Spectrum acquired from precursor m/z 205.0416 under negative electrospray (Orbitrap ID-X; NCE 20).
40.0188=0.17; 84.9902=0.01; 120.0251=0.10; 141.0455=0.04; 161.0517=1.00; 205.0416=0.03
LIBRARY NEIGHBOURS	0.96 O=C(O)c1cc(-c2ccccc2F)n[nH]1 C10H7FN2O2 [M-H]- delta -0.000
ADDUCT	[M-H]-
NEUTRAL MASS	206.0492
FORMULA	C10H7FN2O2
FRAGMENTS	161.0517 C9H6FN2-, 141.0455 C9H5N2-
SMILES	O=C(O)c1cc(-c2ccc(F)cc2)n[nH]1
